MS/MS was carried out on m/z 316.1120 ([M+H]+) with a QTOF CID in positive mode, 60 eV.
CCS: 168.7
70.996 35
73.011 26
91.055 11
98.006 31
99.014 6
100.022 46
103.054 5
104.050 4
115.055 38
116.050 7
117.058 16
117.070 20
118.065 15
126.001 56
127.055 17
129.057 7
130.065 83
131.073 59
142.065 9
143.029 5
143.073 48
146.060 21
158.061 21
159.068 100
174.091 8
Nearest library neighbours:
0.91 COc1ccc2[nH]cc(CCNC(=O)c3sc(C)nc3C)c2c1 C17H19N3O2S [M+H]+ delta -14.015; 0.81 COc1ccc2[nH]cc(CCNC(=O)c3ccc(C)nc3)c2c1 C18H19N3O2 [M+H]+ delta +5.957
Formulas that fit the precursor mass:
C16H17N3O2S (+1.8 ppm), C13H15F6NO (-3.4 ppm), C14H22NO3PS (-3.4 ppm), C8H22ClN7S2 (-6.2 ppm); 48 CHNOPSFCl formulas within 10 ppm
Molecular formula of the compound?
C16H17N3O2S
Identify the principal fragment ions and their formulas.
159.068 C10H9NO+, 131.073 C9H9N+, 130.065 C9H8N+
Marker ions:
130.065 = indolylmethyl (quinolinium)
Resolved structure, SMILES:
COc1cccc2[nH]cc(CCNC(=O)c3scnc3C)c12
